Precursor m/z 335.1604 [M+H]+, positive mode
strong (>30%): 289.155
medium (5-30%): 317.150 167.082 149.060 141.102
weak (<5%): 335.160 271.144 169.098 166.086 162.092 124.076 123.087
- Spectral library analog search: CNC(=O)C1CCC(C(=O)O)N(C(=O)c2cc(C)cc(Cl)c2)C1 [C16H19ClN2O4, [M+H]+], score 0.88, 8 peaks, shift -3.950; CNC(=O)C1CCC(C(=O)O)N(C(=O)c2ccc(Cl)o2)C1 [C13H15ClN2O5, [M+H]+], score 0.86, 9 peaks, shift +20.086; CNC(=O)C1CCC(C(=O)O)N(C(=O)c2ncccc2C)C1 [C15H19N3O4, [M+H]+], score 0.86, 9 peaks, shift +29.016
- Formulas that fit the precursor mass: C17H22N2O5 (+0.8 ppm), C10H25ClF2N6S (+4.0 ppm), C15H21F3N2O3 (+8.1 ppm), C13H18N8O3 (+8.8 ppm), C9H23FN4O8 (+9.4 ppm); 50 CHNOPSFCl formulas within 10 ppm
- What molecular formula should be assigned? C17H22N2O5
- Major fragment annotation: 317.150 C17H21N2O4+, 289.155 C16H21N2O3+, 167.082 C8H11N2O2+, 149.060 C9H9O2+, 141.102 C7H13N2O+
- What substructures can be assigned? carboxylic acid; amide; piperidine; furan
- Exam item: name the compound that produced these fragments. (2S,5S)-5-(methylcarbamoyl)-1-(4,5,6,7-tetrahydro-2-benzofuran-1-carbonyl)piperidine-2-carboxylic acid
- Putative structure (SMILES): CNC(=O)C1CCC(C(=O)O)N(C(=O)c2occ3c2CCCC3)C1
- Instrument: Bruker timsTOF Pro 2
- Which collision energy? 20 eV
- Collision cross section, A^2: 175.2
